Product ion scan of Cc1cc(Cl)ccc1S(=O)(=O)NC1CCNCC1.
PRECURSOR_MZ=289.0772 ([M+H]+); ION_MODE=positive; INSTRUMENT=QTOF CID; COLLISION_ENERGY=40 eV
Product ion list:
82.065 : 6 C5H8N+, 84.081 : 100 C5H10N+, 125.016 : 7 C7H6Cl+
